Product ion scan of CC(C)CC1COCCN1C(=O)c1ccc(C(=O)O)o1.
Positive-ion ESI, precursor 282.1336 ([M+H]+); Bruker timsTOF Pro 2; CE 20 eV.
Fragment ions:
(83.086 m/z, 5)
(139.003 m/z, 17)
(182.045 m/z, 100)
(183.030 m/z, 3)
(200.056 m/z, 20)
(282.134 m/z, 29)
Ion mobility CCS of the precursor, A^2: 164.8
